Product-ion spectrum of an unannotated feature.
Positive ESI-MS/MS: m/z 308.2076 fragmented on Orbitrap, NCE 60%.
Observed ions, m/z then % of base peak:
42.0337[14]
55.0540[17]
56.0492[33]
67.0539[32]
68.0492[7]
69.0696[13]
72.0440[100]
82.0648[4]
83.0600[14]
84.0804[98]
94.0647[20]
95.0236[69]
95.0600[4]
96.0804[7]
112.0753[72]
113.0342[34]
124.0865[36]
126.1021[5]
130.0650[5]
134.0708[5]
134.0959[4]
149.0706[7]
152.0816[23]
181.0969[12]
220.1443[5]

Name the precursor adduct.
[M+H]+
Based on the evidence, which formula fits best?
C15H25N5O2
Can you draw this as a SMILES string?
CCc1nn(C)cc1NC(=O)C1CCN(C(=O)N(C)C)CC1
